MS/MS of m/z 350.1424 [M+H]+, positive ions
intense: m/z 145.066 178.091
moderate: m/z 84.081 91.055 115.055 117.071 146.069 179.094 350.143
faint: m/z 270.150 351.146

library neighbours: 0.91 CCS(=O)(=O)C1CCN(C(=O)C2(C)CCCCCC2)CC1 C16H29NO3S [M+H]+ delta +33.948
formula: C18H23NO4S
diagnostic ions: 84.081 = tetrahydropyridinium (piperidine type)
smiles: CS(=O)(=O)CC1CCCCN1C(=O)Cc1coc2cc(C)ccc12
instrument: Bruker timsTOF Pro 2
collision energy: stepped 20/40/60 eV
ccs: 179.8
